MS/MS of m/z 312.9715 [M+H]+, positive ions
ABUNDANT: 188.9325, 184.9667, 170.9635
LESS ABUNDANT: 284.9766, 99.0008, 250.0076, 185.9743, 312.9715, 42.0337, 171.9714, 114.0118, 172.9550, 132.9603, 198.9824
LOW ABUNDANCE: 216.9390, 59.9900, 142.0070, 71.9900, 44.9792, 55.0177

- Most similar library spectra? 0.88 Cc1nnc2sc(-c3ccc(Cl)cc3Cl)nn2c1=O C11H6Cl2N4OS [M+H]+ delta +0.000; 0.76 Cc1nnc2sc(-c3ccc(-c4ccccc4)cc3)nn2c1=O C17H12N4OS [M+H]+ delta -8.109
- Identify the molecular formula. C11H6Cl2N4OS
- Write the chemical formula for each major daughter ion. 284.9766 C10H7Cl2N4S+; 250.0076 C10H7ClN4S+
- Predicted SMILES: Cc1nnc2sc(-c3ccc(Cl)c(Cl)c3)nn2c1=O
- MS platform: Orbitrap ID-X
- CE: NCE 45%
